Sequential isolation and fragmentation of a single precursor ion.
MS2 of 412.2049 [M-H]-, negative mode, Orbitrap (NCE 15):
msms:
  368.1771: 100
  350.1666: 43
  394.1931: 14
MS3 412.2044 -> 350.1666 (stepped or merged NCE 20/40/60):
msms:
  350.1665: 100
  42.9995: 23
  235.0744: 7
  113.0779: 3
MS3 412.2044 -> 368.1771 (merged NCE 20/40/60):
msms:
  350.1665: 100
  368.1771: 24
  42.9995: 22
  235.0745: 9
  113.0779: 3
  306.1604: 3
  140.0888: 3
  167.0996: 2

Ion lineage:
C21H27BN3O5- -(C2H6O2)-> C19H21BN3O3-
C21H27BN3O5- -(C2H4O)-> C19H23BN3O4-
Anyone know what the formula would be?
C21H28BN3O5
Canonical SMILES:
CC(C)CC(NC(=O)C(NC(=O)c1cccc(-c2ccccc2)n1)C(C)O)B(O)O
Chemical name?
Delanzomib
